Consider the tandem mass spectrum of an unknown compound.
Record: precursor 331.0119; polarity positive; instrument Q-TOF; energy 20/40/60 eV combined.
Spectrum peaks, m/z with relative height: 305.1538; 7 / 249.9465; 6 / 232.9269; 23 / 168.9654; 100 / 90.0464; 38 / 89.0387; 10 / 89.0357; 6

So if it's [M+H]+, the molecule itself is 331.0119 - 1.0073 = 330.0046 Da.
Elemental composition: C12H15BrN2O2S, +2.6 ppm, RDBE 6.
Assign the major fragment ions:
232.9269 C7H6BrO2S+, loss of C5H10N2
168.9654 C7H6Br+, loss of C5H10N2O2S
90.0464 C7H6+, loss of C5H10BrN2O2S
89.0387 C7H5+, loss of C5H11BrN2O2S
What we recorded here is 2-bromo-N-(1-cyanobutan-2-yl)-3-methylbenzene-1-sulfonamide, with formula C12H15BrN2O2S and SMILES CCC(CC#N)NS(=O)(=O)c1cccc(C)c1Br.
